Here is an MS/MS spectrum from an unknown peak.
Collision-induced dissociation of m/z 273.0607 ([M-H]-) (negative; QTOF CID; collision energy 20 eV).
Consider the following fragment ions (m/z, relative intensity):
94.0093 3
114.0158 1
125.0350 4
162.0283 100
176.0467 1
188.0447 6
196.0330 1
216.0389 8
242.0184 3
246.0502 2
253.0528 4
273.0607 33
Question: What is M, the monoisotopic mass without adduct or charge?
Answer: 274.0678
Question: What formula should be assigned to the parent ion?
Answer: C10H8F3N4O2-
Question: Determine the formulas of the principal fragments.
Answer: 216.0389 C8H5F3N3O-, 188.0447 C7H5F3N3-, 162.0283 C5H3F3N3-
Question: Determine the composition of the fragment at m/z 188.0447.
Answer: C7H5F3N3-
Question: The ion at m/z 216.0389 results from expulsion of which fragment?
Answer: C2H3NO
Question: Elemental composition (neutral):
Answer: C10H9F3N4O2
Question: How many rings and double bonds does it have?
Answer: 7
Question: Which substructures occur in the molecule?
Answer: imide; trifluoromethyl
Question: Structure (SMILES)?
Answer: CN1C(=O)CC(Nc2ccc(C(F)(F)F)nn2)C1=O
